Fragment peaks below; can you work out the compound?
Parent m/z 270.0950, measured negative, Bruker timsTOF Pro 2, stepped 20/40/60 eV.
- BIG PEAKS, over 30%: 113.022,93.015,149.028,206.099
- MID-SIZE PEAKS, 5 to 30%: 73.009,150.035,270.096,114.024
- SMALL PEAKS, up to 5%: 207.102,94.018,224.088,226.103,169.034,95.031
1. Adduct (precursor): [M-H]-
2. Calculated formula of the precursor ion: C13H14F2NO3-
3. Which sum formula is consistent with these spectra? C13H15F2NO3
4. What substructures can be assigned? carboxylic acid; amide; benzene ring; aryl fluoride
5. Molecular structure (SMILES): C(C)(C)CN(CC(=O)O)C(=O)c1cc(F)ccc1F
6. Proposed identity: 2-[1-(2,5-difluorophenyl)-N-(2-methylpropyl)formamido]acetic acid
